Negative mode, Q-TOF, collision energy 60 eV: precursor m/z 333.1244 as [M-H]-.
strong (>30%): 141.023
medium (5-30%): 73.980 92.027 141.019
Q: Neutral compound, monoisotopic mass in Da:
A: 334.1309
Q: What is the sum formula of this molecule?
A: C15H19ClN6O
Q: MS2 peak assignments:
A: 141.023 C6H6ClN2-
Q: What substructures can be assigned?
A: amide, primary amine, pyrrolidine, imidazole, pyrazole, aryl chloride
Q: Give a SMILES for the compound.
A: Cn1cncc1C1CN(C(=O)c2[nH]nc(C3CC3)c2Cl)CC1N
